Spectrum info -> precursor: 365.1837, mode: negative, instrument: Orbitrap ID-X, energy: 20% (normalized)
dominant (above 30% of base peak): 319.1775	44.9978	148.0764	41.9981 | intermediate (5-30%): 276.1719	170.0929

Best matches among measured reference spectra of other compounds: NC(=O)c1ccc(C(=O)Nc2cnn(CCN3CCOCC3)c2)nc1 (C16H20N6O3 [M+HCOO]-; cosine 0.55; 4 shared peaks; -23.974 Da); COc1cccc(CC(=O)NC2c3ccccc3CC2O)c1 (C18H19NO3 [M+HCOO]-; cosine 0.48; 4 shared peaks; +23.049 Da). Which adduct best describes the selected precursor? [M+HCOO]-. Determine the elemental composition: C16H24N4O3. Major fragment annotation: 319.1775 C16H23N4O3-; 148.0764 C9H10NO-; 41.9981 CNO-. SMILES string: CC(NC(=O)CNC(C)(C(N)=O)c1ccccc1)C(=O)N(C)C.
